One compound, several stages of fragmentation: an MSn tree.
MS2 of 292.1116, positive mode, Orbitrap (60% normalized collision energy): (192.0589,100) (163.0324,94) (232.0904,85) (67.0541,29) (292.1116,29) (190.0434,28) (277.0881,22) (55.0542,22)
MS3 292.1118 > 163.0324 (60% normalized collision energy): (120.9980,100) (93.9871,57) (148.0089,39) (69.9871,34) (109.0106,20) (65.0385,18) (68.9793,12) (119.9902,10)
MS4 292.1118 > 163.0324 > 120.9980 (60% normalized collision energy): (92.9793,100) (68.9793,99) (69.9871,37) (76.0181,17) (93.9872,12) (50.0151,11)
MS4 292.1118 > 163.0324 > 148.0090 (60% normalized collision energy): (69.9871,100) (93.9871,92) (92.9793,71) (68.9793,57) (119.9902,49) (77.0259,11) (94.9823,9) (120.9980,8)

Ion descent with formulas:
C14H18N3O2S+ -(C6H11NO2)-> C8H7N2S+ -(C2H4N)-> C6H3NS+
C14H18N3O2S+ -(C6H11NO2)-> C8H7N2S+ -(CH3)-> C7H4N2S+
Adduct: [M+H]+
Formula: C14H17N3O2S
Smiles: c12cc(CC)sc1ncnc2N1CC(C)C(C(=O)O)C1
